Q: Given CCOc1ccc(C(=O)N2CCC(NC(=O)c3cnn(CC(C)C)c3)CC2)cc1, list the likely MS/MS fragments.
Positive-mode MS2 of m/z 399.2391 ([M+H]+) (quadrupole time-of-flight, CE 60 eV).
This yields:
93.035 [21] "C6H5O+",
95.025 [9] "C4H3N2O+",
121.030 [100] "C7H5O2+",
149.061 [13] "C9H9O2+"
Ion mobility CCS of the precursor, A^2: 211.4
